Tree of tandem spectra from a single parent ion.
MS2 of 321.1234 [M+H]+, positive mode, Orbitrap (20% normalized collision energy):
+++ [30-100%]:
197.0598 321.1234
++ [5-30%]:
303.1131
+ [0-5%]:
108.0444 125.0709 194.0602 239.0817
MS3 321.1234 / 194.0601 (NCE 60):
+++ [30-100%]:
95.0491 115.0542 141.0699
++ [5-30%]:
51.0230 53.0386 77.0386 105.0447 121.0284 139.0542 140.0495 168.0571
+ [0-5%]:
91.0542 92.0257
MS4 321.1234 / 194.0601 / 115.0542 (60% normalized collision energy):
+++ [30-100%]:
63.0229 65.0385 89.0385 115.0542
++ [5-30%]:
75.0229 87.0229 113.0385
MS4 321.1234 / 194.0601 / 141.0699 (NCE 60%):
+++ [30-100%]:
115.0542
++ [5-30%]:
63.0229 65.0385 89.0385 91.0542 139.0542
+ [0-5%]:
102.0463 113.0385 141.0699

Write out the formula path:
C19H17N2O3+, minus C6H9NO2 gives C13H8NO+
{"formula": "C19H16N2O3", "smiles": "Cc1ccc(C=NNC(=O)c2ccccc2Oc2ccccc2)o1"}
